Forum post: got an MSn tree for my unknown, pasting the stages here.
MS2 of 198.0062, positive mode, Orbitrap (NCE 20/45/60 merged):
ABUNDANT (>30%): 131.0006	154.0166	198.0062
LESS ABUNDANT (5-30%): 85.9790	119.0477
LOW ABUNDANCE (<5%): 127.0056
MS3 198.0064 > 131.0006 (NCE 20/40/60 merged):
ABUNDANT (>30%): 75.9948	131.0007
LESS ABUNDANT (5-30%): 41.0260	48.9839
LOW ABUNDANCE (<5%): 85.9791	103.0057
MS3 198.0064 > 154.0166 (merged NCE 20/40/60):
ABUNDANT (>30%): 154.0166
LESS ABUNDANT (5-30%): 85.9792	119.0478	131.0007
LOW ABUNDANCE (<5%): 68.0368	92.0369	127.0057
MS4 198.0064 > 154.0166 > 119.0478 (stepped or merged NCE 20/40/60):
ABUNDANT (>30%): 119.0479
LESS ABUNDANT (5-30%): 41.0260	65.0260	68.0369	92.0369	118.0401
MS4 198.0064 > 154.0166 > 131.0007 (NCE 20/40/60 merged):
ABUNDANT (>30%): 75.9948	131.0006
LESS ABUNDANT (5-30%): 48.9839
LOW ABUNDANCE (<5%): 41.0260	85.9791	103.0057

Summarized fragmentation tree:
C7H5ClN3O2+ -(CO2)-> C6H5ClN3+ -(Cl)-> C6H5N3+
1. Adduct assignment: [M+H]+
2. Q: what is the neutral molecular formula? C7H4ClN3O2
3. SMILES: O=C(O)c1cnc2ncc(Cl)cn12
4. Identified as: 6-chloroimidazo[1,2-a]pyrimidine-3-carboxylic acid
